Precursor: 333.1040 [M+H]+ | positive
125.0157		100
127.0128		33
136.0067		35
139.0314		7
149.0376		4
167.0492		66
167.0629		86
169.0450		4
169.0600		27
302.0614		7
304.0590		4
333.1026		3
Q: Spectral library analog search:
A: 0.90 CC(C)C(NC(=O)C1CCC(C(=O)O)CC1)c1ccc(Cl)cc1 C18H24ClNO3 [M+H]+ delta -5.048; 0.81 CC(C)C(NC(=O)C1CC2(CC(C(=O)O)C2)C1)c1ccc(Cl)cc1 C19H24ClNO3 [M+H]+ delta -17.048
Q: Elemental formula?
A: C14H21ClN2O3S
Q: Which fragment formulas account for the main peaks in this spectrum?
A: 302.0614 C13H17ClNO3S+; 167.0629 C10H12Cl+; 149.0376 C4H9N2O2S+; 139.0314 C8H8Cl+; 136.0067 C3H6NO3S+; 125.0157 C7H6Cl+
Q: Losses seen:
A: CH5N (methylamine) to 302.0614
Q: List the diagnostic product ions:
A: 125.0157 = chlorobenzyl
Q: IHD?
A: 5
Q: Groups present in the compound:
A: amide, sulfonamide, benzene ring, aryl chloride
Q: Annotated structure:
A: CNS(=O)(=O)CC(=O)N(C)C(c1ccccc1Cl)C(C)C
Q: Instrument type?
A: Bruker timsTOF Pro 2
Q: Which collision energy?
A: 20 eV
Q: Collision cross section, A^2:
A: 170.6
